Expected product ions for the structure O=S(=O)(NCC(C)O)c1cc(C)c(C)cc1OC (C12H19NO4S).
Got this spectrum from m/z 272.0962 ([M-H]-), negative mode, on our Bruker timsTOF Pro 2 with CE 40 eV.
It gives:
{77.9649, 3};
{78.9741, 2};
{79.9819, 5};
{121.0660, 10};
{133.0648, 5};
{135.0685, 80};
{136.0539, 6};
{136.0562, 2};
{214.0554, 100}
CCS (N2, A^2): 164.2
